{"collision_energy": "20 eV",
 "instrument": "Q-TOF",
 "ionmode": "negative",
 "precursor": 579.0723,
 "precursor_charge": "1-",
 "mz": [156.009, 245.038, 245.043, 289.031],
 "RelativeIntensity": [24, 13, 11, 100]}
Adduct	[2M-H]-
Neutral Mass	290.0395
Formula	C10H14N2O4S2
Fragments	289.031 C10H13N2O4S2-
Smiles	Cc1sc(CCNS(=O)(=O)C2CC2)nc1C(=O)O
